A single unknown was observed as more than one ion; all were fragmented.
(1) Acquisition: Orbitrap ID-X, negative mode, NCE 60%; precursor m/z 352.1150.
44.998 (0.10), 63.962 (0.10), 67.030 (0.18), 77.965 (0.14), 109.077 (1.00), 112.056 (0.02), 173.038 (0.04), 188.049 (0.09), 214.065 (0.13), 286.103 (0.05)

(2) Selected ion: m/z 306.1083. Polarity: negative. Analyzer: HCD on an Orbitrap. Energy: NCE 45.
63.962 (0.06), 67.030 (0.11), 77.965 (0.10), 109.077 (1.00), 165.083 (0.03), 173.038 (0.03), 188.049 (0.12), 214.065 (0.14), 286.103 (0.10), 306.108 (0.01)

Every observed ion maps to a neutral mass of 307.1168 from 352.1150 as [M+HCOO]-, 307.1156 from 306.1083 as [M-H]-.
What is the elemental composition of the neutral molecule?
C12H19F2N3O2S
Note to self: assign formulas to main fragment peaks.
from the [M+HCOO]- precursor, 214.065 C8H12N3O2S-; 109.077 C6H9N2-; 77.965 NO2S-; 67.030 C3H3N2-; 63.962 O2S-
Any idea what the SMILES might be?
CC(C)n1cc(S(=O)(=O)NC2CCC(F)(F)CC2)cn1
Best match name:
N-(4,4-difluorocyclohexyl)-1-(propan-2-yl)-1H-pyrazole-4-sulfonamide
